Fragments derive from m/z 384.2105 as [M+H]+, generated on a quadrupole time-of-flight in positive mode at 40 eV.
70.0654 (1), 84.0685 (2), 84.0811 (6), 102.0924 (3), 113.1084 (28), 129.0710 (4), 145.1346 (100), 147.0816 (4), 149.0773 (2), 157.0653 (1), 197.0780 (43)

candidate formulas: C21H31ClFNO2 (+1.3 ppm), C19H27F2N3O3 (+3.1 ppm), C16H32Cl2FN5 (+3.5 ppm), C13H28F2N7O2P (+5.8 ppm), C12H24F3N9O2 (+7.1 ppm); 53 CHNOPSFCl formulas within 10 ppm
formula: C19H27F2N3O3
precursor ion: C19H28F2N3O3+
fragments: 197.0780 C11H11F2O+, 145.1346 C7H17N2O+, 113.1084 C6H13N2+, 84.0811 C5H10N+
smiles: COCCN1CCN(C(=O)NC2CCCc3cc(OC(F)F)ccc32)CC1
name: N-[6-(difluoromethoxy)-1,2,3,4-tetrahydronaphthalen-1-yl]-4-(2-methoxyethyl)piperazine-1-carboxamide
